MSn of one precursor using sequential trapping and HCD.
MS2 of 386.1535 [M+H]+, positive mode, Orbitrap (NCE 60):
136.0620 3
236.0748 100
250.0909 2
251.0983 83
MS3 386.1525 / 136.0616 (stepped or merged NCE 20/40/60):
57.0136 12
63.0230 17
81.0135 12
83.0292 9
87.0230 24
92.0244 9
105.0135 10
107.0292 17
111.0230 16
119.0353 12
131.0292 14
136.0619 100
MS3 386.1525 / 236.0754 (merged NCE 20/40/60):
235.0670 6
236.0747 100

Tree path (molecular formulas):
C21H17FN7+, minus C16H11FN2 gives C5H6N5+
C21H17FN7+, minus C6H8N5 gives C15H9FN2+
Question: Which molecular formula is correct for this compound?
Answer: C21H16FN7
Question: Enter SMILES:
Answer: CC(Nc1ncnc2nc[nH]c12)c1cc2ccc(F)cc2nc1-c1ccccn1
